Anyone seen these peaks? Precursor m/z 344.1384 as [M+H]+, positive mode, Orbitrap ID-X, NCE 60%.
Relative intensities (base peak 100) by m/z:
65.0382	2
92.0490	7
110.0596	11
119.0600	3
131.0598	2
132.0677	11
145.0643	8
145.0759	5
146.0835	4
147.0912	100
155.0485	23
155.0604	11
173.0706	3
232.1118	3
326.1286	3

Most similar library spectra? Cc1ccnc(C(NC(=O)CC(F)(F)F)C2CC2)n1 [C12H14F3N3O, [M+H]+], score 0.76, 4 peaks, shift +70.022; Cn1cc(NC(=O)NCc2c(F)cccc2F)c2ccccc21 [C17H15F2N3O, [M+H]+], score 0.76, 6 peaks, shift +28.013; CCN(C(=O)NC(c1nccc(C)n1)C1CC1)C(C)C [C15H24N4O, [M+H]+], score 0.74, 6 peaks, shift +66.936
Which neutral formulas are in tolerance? C10H19F2N5O6 (+2.3 ppm), C21H17N3O2 (-2.8 ppm), C13H19ClFN7O (-3.6 ppm), C13H24ClF2N3OS (+4.2 ppm); 29 CHNOPSFCl formulas within 5 ppm
What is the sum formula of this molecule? C21H17N3O2
Formula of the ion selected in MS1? C21H18N3O2+
Give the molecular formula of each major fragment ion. 155.0485 C11H7O+, 147.0912 C9H11N2+, 132.0677 C8H8N2+
Structural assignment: Cc1nc2cccc(C)n2c(=O)c1NC(=O)c1ccc2ccccc2c1
